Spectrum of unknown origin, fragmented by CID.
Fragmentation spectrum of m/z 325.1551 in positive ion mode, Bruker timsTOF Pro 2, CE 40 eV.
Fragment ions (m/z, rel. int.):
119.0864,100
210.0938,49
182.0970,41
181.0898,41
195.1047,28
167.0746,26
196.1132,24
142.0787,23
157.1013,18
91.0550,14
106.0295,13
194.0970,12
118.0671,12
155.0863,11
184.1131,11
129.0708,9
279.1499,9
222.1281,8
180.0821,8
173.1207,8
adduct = [M+H]+
neutral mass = 324.1474
precursor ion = C19H21N2O3+
fragments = 182.0970 C13H12N+, 167.0746 C12H9N+, 157.1013 C12H13+, 155.0863 C12H11+, 142.0787 C11H10+, 119.0864 C9H11+, 106.0295 C6H4NO+, 91.0550 C7H7+
diagnostic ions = 91.0550 = benzyl/tropylium
formula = C19H20N2O3
rdbe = 11
groups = carboxylic acid, amide, benzene ring, pyridine
smiles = Cc1ccc(CN(C(=O)c2cc(C(=O)O)ccn2)C2CC2)cc1C
